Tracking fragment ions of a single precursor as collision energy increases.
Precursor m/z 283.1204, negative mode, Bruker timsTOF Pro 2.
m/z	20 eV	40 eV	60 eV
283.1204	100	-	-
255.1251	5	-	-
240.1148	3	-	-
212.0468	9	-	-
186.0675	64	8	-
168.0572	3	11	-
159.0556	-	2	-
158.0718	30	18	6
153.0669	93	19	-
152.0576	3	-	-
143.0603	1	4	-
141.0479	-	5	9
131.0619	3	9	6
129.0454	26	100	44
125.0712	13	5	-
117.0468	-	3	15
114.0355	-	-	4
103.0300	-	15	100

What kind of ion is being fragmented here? [M-H]-
Elemental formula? C15H16N4O2
SMILES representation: O=C(CNC(=O)c1ccc2cnccc2n1)NCC1CC1
